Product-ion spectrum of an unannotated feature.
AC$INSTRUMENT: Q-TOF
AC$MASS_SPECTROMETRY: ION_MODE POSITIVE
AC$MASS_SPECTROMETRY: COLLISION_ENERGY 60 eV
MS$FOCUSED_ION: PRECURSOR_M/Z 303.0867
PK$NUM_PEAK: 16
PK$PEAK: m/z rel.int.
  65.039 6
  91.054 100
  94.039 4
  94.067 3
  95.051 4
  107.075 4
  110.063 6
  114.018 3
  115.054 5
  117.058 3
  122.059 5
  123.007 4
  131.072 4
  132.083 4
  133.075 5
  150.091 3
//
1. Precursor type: [M+Na]+
2. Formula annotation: C14H17ClN2O2
3. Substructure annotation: amide; lactam; benzene ring; aryl chloride
4. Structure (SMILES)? Cc1c(Cl)cccc1C(=O)NCC1CCCC(=O)N1
